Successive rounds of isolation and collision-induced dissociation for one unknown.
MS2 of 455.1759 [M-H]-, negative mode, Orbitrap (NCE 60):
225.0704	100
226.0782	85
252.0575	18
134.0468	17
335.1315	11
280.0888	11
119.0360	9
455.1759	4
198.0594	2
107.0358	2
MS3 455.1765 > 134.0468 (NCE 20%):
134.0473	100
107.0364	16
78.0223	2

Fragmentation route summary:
C24H20FN8O- -(C19H16FN3O)-> C5H4N5-
- Which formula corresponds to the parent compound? C24H21FN8O
- Inferred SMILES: c1(N2CCC(C(=O)Nc3ccc4nc(-c5cccc(F)c5)[nH]c4c3)CC2)ccc2nncn2n1
